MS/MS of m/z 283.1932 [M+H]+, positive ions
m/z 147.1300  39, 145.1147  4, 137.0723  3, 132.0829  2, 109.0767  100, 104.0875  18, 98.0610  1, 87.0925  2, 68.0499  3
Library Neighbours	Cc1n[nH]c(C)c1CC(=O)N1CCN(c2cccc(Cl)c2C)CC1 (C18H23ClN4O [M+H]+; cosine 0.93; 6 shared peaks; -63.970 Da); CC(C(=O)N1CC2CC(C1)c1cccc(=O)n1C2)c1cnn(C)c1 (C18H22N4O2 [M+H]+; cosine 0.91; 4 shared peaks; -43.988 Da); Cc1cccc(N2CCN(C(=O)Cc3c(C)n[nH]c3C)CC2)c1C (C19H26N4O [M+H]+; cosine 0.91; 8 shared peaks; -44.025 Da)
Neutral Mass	282.1856
Candidate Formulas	C14H23FN4O (+1.2 ppm), C16H27ClN2 (-1.3 ppm), C11H24F2N4O2 (-2.9 ppm), C17H22N4 (+5.2 ppm), C13H27FO5 (+5.9 ppm); 11 CHNOPSFCl formulas within 10 ppm
Formula	C14H23FN4O
Fragments	147.1300 C7H16FN2+, 145.1147 C7H14FN2+, 104.0875 C5H11FN+
Smiles	C(CF)CN1CCN(C(=O)Cc2c(C)n[nH]c2C)CC1
Instrument	Bruker timsTOF Pro 2
Collision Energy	40 eV
Ccs	165.7
